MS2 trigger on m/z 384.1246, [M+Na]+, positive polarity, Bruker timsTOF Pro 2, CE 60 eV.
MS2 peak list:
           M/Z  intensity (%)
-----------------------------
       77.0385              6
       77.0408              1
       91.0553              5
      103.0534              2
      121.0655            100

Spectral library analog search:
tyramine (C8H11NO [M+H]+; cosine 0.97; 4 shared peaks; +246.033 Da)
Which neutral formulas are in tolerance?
C19H23NO4S (+1.7 ppm), C14H24ClN5O2S (+4.0 ppm), C16H19N5O5 (-9.0 ppm), C12H15F4N9 (-9.1 ppm); 78 CHNOPSFCl formulas within 10 ppm
So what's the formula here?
C19H23NO4S
Diagnostic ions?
91.0553 = benzyl/tropylium; 77.0385 = phenyl
Structural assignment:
CCCOc1ccc(CNC(=O)c2ccccc2S(C)(=O)=O)c(C)c1
Library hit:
2-methanesulfonyl-N-[(2-methyl-4-propoxyphenyl)methyl]benzamide
